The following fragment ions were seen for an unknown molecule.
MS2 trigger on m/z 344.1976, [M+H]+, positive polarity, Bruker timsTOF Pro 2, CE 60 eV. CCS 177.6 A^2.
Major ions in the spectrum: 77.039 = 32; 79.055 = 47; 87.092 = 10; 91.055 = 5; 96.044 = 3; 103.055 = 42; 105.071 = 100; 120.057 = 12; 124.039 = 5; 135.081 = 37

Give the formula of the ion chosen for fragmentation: C19H26N3O3+
Q: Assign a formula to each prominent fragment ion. 105.071 C8H9+; 103.055 C8H7+; 79.055 C6H7+
Notable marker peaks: 91.055 = benzyl/tropylium; 77.039 = phenyl
Elemental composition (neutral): C19H25N3O3
Moieties: amide, methoxy, tertiary amine, benzene ring, piperazine
Structure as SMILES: COc1ccccc1C(C)N1CCN(C(=O)Cc2cc(C)on2)CC1
